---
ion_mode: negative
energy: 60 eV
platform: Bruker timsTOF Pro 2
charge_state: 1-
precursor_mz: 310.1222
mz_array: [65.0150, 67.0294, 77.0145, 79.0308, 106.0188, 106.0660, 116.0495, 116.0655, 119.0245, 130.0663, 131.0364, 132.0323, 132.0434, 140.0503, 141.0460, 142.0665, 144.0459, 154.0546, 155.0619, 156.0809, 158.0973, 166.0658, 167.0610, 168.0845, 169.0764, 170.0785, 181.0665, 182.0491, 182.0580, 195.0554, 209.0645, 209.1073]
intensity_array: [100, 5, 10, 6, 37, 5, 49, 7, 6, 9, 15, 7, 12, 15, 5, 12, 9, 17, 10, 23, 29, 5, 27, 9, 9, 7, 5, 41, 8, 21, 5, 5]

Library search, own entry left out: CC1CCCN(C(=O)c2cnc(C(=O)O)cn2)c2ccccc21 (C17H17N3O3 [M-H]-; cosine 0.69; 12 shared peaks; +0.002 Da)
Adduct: [M-H]-
Neutral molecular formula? C17H17N3O3
Which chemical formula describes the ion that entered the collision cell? C17H16N3O3-
Hydrogen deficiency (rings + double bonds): 11
Key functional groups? carboxylic acid, amide, benzene ring
Title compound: 5-(1,2,3,4,5,6-hexahydro-1-benzazocine-1-carbonyl)pyrazine-2-carboxylic acid
Which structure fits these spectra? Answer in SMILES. O=C(O)c1cnc(C(=O)N2CCCCCc3ccccc32)cn1
